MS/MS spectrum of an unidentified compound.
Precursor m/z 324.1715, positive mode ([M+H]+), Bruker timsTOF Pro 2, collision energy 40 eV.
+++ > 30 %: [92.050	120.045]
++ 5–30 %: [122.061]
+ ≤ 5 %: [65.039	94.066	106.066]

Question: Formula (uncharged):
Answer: C19H21N3O2
Question: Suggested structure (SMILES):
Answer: CCN(C(=O)c1ccc(C)nc1)C1CCN(c2ccccc2)C1=O
Question: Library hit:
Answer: N-ethyl-6-methyl-N-(2-oxo-1-phenylpyrrolidin-3-yl)pyridine-3-carboxamide
